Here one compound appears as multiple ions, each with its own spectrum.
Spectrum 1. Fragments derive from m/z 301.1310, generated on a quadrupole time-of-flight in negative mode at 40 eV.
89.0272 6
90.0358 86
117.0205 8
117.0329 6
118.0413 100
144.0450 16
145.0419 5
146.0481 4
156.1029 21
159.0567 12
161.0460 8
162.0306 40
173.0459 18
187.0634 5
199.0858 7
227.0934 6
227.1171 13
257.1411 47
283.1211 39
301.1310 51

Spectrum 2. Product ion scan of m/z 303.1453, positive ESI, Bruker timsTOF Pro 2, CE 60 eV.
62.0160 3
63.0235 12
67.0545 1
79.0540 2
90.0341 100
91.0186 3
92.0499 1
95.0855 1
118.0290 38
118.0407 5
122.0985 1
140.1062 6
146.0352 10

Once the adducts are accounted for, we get 302.1383 from 301.1310 as [M-H]-, 302.1380 from 303.1453 as [M+H]+.
{"formula": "C15H18N4O3", "fragments": "from the [M+H]+ precursor, 146.0352 C7H4N3O+, 140.1062 C8H14NO+, 118.0407 C6H4N3+, 90.0341 C6H4N+, 63.0235 C5H3+", "smiles": "C1(CCC(=O)O)CCCCN1C(=O)c1ccc2[nH]nnc2c1"}
